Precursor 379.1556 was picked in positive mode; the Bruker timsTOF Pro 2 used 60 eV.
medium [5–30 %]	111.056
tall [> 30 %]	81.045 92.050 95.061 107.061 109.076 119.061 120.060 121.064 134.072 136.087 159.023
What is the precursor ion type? [M+H]+
Anyone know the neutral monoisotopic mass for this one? 378.1474
PRECURSOR_FORMULA: C16H23N6O3S+
Assigned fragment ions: 134.072 C7H8N3+, 119.061 C7H7N2+, 95.061 C5H7N2+
Identify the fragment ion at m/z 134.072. C7H8N3+
Neutral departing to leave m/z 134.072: C9H15N3O3S
Assigned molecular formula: C16H22N6O3S
How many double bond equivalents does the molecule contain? 9
Functional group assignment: lactam, sulfonamide, pyrazole
Connectivity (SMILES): Cc1c(S(=O)(=O)NC2CC(=O)N(C3CC3)C2c2ccnn2C)cnn1C
